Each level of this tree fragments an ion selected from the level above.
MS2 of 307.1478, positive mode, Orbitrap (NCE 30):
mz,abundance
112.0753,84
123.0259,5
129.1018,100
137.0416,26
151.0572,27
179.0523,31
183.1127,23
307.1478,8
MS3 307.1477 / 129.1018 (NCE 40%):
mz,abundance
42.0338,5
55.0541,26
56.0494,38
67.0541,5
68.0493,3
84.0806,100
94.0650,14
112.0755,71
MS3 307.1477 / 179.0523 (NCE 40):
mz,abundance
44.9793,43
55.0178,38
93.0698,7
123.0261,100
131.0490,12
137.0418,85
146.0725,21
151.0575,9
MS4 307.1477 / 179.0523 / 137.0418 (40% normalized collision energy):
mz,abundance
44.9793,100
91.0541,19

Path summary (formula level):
C16H23N2O2S+, minus C10H10OS gives C6H13N2O+
C16H23N2O2S+, minus C6H12N2O gives C10H11OS+, minus C2H2O gives C8H9S+
Adduct	[M+H]+
Formula	C16H22N2O2S
Smiles	Cc1ccc(SCCC(=O)N2CCC(C(N)=O)CC2)cc1
